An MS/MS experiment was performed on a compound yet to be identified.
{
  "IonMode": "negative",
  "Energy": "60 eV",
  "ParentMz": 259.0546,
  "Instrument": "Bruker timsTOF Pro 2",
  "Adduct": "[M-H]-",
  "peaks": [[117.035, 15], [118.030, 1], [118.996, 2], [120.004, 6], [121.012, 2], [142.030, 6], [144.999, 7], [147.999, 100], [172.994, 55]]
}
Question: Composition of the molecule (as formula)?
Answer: C13H12N2O2S
Question: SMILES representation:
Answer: NC(=O)c1cc(-c2csc(C3CC3)n2)ccc1O
Question: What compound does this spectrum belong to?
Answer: 5-(2-cyclopropyl-1,3-thiazol-4-yl)-2-hydroxybenzamide
